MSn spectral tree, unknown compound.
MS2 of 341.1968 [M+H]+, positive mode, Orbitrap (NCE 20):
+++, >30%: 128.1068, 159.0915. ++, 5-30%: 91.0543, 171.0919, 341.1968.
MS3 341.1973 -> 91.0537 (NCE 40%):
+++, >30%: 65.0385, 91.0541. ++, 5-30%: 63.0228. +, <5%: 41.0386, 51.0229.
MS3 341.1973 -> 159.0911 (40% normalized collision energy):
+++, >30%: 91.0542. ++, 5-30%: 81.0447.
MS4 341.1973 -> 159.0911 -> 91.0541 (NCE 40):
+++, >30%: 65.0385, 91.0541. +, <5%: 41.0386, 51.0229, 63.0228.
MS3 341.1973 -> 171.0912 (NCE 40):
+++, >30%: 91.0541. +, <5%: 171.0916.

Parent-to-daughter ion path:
C19H25N4O2+ -(C12H18N4O2)-> C7H7+
C19H25N4O2+ -(C9H14N2O2)-> C10H11N2+ -(C3H4N2)-> C7H7+
C19H25N4O2+ -(C8H14N2O2)-> C11H11N2+
Candidate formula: C19H24N4O2. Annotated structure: c1ccc(Cn2cc(CNC(=O)N3CCOCC4(CC4)C3)cn2)cc1.
